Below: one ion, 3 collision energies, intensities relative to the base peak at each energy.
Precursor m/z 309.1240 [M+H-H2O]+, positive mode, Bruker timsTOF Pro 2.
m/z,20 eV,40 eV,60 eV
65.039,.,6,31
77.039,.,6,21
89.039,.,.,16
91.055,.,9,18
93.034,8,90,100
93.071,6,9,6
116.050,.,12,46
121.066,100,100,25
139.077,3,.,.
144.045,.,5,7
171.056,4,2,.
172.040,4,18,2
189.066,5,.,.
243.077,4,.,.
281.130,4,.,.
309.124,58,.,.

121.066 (C8H9O+) is most intense at low collision energy but is overtaken by 93.034 (C6H5O+) at high collision energy.
What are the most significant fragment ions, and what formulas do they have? 172.040 C10H6NO2+; 121.066 C8H9O+; 116.050 C8H6N+; 93.034 C6H5O+; 91.055 C7H7+; 89.039 C7H5+; 77.039 C6H5+; 65.039 C5H5+. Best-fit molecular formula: C18H18N2O4. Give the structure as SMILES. c1oc(-c2ccccc2)nc1C(=O)NC1C2CCC(C2)C1C(=O)O.
